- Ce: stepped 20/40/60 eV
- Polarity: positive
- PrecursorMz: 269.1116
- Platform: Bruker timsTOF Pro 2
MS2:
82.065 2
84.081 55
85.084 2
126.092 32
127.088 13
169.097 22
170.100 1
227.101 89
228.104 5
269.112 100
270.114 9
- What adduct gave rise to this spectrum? [M+H]+
- Proposed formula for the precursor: C10H16F3N2O3+
- Which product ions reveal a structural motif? 84.081 = tetrahydropyridinium (piperidine type)
- Molecular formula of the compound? C10H15F3N2O3
- Rings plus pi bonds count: 3
- Which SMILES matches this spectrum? O(CC(F)(F)F)C(=O)NC1CCN(C(C)=O)CC1
